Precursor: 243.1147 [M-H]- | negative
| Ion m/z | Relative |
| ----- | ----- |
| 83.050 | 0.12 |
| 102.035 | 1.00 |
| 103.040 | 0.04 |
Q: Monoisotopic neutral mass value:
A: 244.1212
Q: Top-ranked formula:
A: C14H16N2O2
Q: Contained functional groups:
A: amide; alcohol; nitrile; benzene ring
Q: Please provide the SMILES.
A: N#Cc1cccc(C(=O)NCC2(CO)CCC2)c1
Q: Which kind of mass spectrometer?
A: Bruker timsTOF Pro 2
Q: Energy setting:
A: 60 eV
